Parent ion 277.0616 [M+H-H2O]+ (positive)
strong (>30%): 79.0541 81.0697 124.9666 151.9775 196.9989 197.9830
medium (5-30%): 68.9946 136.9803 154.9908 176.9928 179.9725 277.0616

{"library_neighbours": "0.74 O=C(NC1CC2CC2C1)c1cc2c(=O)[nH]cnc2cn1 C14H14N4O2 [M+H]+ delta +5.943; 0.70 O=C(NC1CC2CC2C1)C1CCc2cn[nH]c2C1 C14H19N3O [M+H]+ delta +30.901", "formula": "C11H13F3N2O2S", "fragments": "196.9989 C5H4F3N2OS+, 151.9775 C4HF3NS+, 81.0697 C6H9+", "smiles": "O=C(NCC1(O)CCCC1)c1ncsc1C(F)(F)F", "instrument": "Orbitrap ID-X, MSn scans merged into one pseudo-MS2", "collision_energy": "stepped or merged NCE 20/30/40/60"}
